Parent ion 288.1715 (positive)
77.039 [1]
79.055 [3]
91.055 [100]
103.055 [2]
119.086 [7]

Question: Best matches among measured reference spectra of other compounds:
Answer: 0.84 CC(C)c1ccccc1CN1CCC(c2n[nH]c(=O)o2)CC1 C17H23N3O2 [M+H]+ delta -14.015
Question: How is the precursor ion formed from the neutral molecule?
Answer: [M+H]+
Question: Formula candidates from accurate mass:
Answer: C16H21N3O2 (+2.9 ppm), C11H22ClN7 (+5.9 ppm), C13H25N3O2S (-8.8 ppm); 15 CHNOPSFCl formulas within 10 ppm
Question: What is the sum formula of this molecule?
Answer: C16H21N3O2
Question: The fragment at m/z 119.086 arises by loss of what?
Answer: C7H11N3O2
Question: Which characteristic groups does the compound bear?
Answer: urea; benzene ring
Question: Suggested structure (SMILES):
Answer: CCc1noc(C)c1NC(=O)NC(C)(C)c1ccccc1
Question: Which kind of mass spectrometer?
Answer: Bruker timsTOF Pro 2
Question: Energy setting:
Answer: 60 eV
Question: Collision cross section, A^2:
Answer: 165.7
